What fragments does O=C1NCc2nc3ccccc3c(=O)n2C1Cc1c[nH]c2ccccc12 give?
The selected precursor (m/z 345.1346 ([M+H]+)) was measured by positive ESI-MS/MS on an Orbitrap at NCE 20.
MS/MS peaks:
(130.0651,50);
(170.0603,11);
(214.0614,20);
(216.0770,60);
(228.0768,2);
(345.1346,100)
